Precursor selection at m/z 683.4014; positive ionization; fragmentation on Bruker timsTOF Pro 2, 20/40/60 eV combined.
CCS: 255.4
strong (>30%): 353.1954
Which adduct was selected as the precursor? [2M+Na]+. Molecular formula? C18H26N4O2. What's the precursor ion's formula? C36H52N8NaO4+. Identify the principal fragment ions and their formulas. 353.1954 C18H26N4NaO2+.
